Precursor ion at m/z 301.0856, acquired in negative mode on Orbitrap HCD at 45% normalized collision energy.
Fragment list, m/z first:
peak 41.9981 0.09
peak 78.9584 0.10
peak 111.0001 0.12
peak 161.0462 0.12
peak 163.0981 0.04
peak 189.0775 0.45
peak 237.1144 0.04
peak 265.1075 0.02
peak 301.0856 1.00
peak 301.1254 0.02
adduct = [M-H]-
formula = C15H15ClN4O
smiles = O=C(Nc1cnc(N2CCCC2)nc1)c1cccc(Cl)c1
name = 3-CHLORO-N-[2-(PYRROLIDIN-1-YL)PYRIMIDIN-5-YL]BENZAMIDE
